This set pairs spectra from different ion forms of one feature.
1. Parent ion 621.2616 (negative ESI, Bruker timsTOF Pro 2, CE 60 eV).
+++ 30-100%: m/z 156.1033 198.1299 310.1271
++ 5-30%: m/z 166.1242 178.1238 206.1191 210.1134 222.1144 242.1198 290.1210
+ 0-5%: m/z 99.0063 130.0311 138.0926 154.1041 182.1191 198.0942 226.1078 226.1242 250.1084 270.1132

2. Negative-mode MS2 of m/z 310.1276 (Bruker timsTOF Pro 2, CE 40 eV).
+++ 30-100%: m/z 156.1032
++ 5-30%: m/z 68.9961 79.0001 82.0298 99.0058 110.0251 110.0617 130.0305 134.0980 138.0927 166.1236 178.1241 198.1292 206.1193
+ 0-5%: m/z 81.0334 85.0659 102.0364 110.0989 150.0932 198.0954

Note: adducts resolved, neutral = 311.1344 from 621.2616 as [2M-H]-; 311.1349 from 310.1276 as [M-H]-.
1. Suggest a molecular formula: C13H20F3NO4
2. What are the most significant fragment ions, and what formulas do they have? from the [M-H]- precursor, 178.1241 C11H16NO-, 156.1032 C8H14NO2-, 82.0298 C4H4NO-, 79.0001 C2HF2O-, 68.9961 CF3-
3. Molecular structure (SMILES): CC(OCC(F)(F)F)C(=O)N1CCCCC1CCC(=O)O
